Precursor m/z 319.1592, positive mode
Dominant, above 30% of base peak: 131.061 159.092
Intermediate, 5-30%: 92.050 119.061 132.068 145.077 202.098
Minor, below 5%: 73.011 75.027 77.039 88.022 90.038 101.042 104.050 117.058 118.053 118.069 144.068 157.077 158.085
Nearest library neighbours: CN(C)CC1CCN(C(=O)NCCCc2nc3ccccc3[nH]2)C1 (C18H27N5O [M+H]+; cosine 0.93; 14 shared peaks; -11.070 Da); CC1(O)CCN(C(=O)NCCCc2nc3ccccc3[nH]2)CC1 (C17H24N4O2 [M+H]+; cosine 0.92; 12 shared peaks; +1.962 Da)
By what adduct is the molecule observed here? [M+H]+
What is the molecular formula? C16H22N4OS
Precursor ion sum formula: C16H23N4OS+
Main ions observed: 202.098 C11H12N3O+; 159.092 C10H11N2+; 145.077 C9H9N2+; 132.068 C8H8N2+; 131.061 C8H7N2+; 119.061 C7H7N2+; 118.053 C7H6N2+; 92.050 C6H6N+
Please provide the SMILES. O=C(NCCCc1nc2ccccc2[nH]1)N1CCCSCC1
MS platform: Bruker timsTOF Pro 2
Collision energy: 60 eV
Collision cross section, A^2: 178.1
